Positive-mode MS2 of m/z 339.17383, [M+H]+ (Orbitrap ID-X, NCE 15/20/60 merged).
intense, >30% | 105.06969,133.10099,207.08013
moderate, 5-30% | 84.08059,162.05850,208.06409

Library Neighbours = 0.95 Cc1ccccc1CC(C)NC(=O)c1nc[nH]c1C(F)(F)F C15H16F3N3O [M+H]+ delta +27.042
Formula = C17H26N2O3S
Smiles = CCC(NC(=O)C1CCCN(S(C)(=O)=O)C1)c1ccc(C)cc1
Name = 1-methanesulfonyl-N-[1-(4-methylphenyl)propyl]piperidine-3-carboxamide
